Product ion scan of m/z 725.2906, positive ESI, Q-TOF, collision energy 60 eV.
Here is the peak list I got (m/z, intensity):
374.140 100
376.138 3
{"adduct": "[2M+Na]+", "formula": "C18H25NO4S"}
